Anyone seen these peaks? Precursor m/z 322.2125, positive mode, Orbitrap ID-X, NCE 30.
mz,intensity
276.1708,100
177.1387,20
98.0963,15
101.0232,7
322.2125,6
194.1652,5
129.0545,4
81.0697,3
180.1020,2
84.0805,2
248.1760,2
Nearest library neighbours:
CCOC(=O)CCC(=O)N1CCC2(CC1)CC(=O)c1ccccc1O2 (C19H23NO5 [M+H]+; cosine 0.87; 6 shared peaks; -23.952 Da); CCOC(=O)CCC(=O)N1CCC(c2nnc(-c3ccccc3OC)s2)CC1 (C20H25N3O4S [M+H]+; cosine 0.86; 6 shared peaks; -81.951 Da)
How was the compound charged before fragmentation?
[M+H]+
Monoisotopic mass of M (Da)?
321.2052
Which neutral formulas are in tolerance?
C17H27N3O3 (-0.1 ppm), C10H27N9OS (-2.2 ppm), C12H28ClN7O (+2.6 ppm), C11H28N7O2P (+3.2 ppm), C14H28FN3O4 (-3.6 ppm); 7 CHNOPSFCl formulas within 5 ppm
Elemental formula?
C17H27N3O3
What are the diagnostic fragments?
84.0805 = tetrahydropyridinium (piperidine type)
Can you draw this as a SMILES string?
CCOC(=O)CCC(=O)N1CCC(Cn2nc(C)cc2C)CC1
